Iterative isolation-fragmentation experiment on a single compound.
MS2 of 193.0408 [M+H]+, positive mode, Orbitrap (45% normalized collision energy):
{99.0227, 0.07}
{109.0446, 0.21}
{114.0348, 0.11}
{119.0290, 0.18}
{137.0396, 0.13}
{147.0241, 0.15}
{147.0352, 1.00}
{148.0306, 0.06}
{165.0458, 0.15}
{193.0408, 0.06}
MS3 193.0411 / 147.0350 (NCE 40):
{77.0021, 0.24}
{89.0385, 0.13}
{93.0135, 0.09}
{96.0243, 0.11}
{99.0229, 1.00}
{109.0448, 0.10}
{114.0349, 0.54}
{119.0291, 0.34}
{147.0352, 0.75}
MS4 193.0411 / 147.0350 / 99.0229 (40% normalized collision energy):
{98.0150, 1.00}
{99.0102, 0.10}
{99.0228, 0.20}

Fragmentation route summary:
C9H6FN2O2+, minus CH2O2 gives C8H4FN2+, minus FHN2 gives C8H3+
FORMULA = C9H5FN2O2
SMILES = O=C(O)c1cc2ccc(F)cc2nn1
